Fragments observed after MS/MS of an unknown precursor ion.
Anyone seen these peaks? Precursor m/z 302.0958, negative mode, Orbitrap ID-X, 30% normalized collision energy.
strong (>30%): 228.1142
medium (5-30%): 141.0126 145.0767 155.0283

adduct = [M-H]-
formula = C15H17N3O2S
smiles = O=C(NC1CCC(Oc2cnccn2)CC1)c1cccs1
